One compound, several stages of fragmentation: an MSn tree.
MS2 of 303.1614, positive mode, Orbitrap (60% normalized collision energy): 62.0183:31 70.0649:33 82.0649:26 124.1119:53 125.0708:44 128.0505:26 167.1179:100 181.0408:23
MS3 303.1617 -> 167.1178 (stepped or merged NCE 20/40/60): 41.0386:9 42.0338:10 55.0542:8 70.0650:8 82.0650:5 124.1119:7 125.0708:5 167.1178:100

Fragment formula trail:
C16H20FN4O+ -(C7H5FN2)-> C9H15N2O+
ADDUCT	[M+H]+
FORMULA	C16H19FN4O
SMILES	CC1CN(C2CC2)CC1NC(=O)c1ncc2c(F)cccn12
